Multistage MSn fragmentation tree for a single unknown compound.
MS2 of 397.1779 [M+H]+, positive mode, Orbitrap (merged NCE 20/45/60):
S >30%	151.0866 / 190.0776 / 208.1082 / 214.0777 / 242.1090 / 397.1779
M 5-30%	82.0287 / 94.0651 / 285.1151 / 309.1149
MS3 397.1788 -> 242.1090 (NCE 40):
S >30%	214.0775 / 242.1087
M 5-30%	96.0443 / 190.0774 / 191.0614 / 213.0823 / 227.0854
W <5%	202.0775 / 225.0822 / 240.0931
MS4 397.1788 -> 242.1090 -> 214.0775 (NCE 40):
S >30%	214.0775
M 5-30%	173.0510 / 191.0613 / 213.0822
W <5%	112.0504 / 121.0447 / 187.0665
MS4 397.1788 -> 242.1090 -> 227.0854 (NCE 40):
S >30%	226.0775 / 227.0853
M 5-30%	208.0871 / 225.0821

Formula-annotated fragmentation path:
C20H22FN6O2+ -(C6H9N3O2)-> C14H13FN3+ -(C2H4)-> C12H9FN3+
C20H22FN6O2+ -(C6H9N3O2)-> C14H13FN3+ -(CH3)-> C13H10FN3+
{"formula": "C20H21FN6O2", "smiles": "Cn1c(N2CCC(Nc3nccc(-c4ccccc4F)n3)C2)cc(=O)n(C)c1=O"}
